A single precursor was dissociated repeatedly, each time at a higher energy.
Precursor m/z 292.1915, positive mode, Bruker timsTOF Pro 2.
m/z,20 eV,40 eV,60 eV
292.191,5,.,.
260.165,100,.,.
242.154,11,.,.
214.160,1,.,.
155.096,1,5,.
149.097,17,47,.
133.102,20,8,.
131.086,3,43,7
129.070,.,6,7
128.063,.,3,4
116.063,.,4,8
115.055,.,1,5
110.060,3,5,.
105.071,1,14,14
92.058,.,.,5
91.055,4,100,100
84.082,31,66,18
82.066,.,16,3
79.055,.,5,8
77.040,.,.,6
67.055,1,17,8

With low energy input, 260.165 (C16H22NO2+) is the prominent product ion; with high energy input, 91.055 (C7H7+) is.
Identify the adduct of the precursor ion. [M+H]+
Major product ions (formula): 260.165 C16H22NO2+; 242.154 C16H20NO+; 149.097 C10H13O+; 133.102 C10H13+; 131.086 C10H11+; 105.071 C8H9+; 91.055 C7H7+; 84.082 C5H10N+
What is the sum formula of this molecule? C17H25NO3
Putative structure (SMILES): COC1(CNC(=O)C(C)(O)C(C)c2ccccc2)CCC1
